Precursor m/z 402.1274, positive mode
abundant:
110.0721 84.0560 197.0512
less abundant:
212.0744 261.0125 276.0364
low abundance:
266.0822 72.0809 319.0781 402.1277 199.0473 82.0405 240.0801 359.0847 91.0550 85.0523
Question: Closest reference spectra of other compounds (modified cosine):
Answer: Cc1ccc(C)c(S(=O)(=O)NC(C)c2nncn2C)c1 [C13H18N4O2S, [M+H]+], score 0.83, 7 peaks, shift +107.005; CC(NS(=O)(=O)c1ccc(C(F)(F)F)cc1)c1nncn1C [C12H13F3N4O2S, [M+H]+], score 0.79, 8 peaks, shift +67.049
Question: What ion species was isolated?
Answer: [M+H]+
Question: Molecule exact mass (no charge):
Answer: 401.1191
Question: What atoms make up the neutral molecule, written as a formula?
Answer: C15H23N5O4S2
Question: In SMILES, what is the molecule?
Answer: N(C(C)c1nncn1C)S(=O)(=O)c1ccc(S(=O)(=O)N(CC)CC)cc1
Question: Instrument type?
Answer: Bruker timsTOF Pro 2
Question: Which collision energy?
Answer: 40 eV
Question: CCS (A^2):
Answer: 185.1
